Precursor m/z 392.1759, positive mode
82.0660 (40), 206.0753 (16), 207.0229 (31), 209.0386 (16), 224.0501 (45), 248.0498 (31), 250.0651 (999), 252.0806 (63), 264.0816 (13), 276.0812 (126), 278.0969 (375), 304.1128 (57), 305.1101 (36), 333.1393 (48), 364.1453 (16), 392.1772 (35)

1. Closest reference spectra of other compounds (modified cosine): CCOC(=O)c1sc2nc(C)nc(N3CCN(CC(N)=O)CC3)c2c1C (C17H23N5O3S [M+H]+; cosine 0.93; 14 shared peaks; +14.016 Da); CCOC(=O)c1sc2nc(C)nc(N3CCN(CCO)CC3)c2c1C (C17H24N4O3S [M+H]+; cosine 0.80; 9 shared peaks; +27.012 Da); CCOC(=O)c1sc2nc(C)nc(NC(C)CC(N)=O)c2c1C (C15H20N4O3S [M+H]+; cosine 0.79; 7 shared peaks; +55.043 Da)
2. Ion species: [M+H]+
3. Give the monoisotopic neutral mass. 391.1678
4. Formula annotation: C18H25N5O3S
5. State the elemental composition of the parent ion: C18H26N5O3S+
6. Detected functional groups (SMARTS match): ester; amide; tertiary amine; piperazine; thiophene; pyrimidine
7. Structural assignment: C1CN(CC(=O)NC)CCN1c1nc(C)nc2sc(C(=O)OCC)c(C)c12
8. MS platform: Bruker timsTOF Pro 2
9. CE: 40 eV
10. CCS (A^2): 196.7
